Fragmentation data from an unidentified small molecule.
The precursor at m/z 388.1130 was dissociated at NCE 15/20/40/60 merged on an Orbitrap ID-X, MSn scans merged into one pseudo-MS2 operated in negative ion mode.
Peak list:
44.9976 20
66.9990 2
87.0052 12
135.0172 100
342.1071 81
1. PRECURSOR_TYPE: [M+HCOO]-
2. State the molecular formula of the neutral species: C15H16F3N3O3
3. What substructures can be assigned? amide, methoxy, benzene ring, pyrazole, trifluoromethyl
4. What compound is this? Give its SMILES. COc1cc(OC)cc(C(=O)NCCn2ccc(C(F)(F)F)n2)c1
